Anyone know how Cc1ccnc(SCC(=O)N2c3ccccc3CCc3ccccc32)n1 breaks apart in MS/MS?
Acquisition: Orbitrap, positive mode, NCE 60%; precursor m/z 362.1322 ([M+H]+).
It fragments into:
**tall, >30%** 139.032 80.049
**medium, 5-30%** 81.057
**short, <5%** 112.021 167.027
